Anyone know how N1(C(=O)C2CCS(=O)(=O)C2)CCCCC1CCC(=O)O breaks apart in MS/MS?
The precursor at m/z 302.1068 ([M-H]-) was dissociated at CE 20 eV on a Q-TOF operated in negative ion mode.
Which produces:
strong (>30%): 238.146 302.108
medium (5-30%): 156.103 236.129
weak (<5%): 64.971 194.156
